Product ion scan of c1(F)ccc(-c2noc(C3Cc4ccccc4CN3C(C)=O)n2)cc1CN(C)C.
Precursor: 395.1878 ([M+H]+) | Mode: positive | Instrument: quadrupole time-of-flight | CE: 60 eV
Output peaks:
MZ | RelativeIntensity | Annotation
77.0395 | 62 | 
103.0547 | 474 | C8H7+
107.0297 | 145 | C7H4F+
117.0579 | 63 | 
128.0501 | 999 | 
130.0657 | 726 | 
132.0814 | 365 | 
134.0407 | 643 | C8H5FN+
136.0560 | 67 | C8H7FN+
145.0767 | 71 | 
156.0452 | 68 | 
178.0544 | 88 | C9H7FN2O+
